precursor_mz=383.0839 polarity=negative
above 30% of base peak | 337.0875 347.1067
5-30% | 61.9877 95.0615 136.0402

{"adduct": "[M+Cl]-", "neutral_mass": "348.1144", "candidate_formulas": "C17H20N2O4S (+0.3 ppm), C14H21FN2O5S (-2.9 ppm), C10H17F5N6S (-3.0 ppm), C11H23Cl2FN4O3 (+3.9 ppm), C14H18F6O3 (-4.4 ppm); 50 CHNOPSFCl formulas within 5 ppm", "formula": "C17H20N2O4S", "smiles": "CNS(=O)(=O)c1cc(C(=O)N2CCC(c3ccccc3C)C2)co1", "name": "N-methyl-4-[3-(2-methylphenyl)pyrrolidine-1-carbonyl]furan-2-sulfonamide", "instrument": "Orbitrap ID-X, MSn scans merged into one pseudo-MS2", "collision_energy": "merged NCE 15/20/40/60"}
